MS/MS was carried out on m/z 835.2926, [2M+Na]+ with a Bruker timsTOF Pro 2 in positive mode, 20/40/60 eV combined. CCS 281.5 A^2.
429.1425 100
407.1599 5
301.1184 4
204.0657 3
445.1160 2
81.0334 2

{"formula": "C23H22N2O5", "fragments": "429.1425 C23H22N2NaO5+; 301.1184 C16H17N2O4+; 204.0657 C11H10NO3+", "smiles": "CC1Oc2ccccc2N(CC(=O)N(Cc2ccc(O)cc2)Cc2ccco2)C1=O"}
